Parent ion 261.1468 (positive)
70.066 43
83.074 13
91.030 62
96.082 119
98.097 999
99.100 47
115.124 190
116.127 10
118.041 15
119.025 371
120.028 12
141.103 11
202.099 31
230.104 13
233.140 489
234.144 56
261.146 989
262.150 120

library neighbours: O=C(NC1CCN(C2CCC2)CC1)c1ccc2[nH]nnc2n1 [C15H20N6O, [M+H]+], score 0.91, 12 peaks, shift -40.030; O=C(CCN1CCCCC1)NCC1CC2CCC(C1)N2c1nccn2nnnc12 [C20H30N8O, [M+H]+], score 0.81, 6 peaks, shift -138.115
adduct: [M+H]+
neutral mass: 260.1386
formula: C12H16N6O
fragments: 115.124 C6H15N2+, 98.097 C6H12N+, 96.082 C6H10N+, 70.066 C4H8N+
groups: amide; tertiary amine; pyridine; piperidine
smiles: CN1CCC(NC(=O)c2ccc3[nH]nnc3n2)CC1
instrument: Bruker timsTOF Pro 2
collision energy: 20/40/60 eV combined
ccs: 163.3
